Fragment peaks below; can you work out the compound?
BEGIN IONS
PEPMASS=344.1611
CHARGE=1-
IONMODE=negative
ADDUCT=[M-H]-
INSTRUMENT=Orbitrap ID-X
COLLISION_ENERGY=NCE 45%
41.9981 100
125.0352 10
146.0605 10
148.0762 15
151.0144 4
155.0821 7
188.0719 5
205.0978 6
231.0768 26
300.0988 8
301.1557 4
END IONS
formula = C18H23N3O4
smiles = CCC1(CC)NC(=O)N(CC(=O)N2CCc3ccc(O)cc3C2)C1=O
